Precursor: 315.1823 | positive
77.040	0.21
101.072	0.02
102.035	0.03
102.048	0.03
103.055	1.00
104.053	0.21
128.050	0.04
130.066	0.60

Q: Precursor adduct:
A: [M+H]+
Q: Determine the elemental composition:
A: C17H22N4O2
Q: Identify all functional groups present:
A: amide; lactam; tertiary amine; nitrile; benzene ring; piperazine
Q: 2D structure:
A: CCN(CC(=O)N1CCNC(=O)C1)C(C)c1ccc(C#N)cc1
Q: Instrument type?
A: Bruker timsTOF Pro 2
Q: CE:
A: 60 eV
Q: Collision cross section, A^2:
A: 174.6
